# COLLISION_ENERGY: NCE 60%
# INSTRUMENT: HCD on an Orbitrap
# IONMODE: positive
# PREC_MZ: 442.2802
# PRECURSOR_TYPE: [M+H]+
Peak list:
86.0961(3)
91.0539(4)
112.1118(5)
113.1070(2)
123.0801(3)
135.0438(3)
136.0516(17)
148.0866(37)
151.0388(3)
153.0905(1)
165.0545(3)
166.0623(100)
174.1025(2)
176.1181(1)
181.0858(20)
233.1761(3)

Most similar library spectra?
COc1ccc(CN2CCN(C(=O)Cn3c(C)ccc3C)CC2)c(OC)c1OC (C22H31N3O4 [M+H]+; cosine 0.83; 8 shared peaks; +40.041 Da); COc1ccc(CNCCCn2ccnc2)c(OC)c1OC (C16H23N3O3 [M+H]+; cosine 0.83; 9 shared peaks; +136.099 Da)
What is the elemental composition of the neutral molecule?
C24H35N5O3
Number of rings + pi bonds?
10
Structure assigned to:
1-PROPYL-4-{6-[(2,3,4-TRIMETHOXYPHENYL)METHYL]-5H,6H,7H,8H-PYRIDO[4,3-D]PYRIMIDIN-2-YL}PIPERAZINE
Enter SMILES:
CCCN1CCN(c2ncc3c(n2)CCN(Cc2ccc(OC)c(OC)c2OC)C3)CC1
